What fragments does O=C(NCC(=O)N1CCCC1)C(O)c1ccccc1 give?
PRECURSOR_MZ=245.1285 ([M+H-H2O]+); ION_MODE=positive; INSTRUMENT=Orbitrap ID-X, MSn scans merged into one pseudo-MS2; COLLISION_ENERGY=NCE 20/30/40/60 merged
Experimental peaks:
30-100%: m/z 91.0540 [C7H7+] / 118.0650 [C8H8N+] / 217.1337 [C13H17N2O+]
5-30%: m/z 70.0650 [C4H8N+] / 245.1285 [C14H17N2O2+]
